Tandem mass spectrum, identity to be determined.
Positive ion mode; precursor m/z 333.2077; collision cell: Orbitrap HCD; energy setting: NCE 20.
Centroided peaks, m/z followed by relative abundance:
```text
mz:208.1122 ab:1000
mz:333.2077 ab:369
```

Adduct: [M+H]+
Formula: C21H24N4
Smiles: CCn1c2ccccc2c2cc(CNCCCn3ccnc3)ccc21
Name: N-[(9-ethyl-9H-carbazol-3-yl)methyl]-3-(1H-imidazol-1-yl)propan-1-amine
